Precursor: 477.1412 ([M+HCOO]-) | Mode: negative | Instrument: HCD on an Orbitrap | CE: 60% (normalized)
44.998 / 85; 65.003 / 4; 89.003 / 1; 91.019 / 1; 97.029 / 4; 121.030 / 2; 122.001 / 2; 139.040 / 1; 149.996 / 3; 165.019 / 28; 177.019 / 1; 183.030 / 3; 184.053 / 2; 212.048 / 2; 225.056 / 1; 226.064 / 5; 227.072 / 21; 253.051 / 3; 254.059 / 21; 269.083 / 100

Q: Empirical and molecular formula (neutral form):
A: C22H24O9
Q: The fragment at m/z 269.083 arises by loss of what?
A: C7H12O7
Q: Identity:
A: 5-MethoxyPinocembroside
Q: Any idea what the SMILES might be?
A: COc1cc(OC2OC(CO)C(O)C(O)C2O)cc2c1C(=O)CC(c1ccccc1)O2
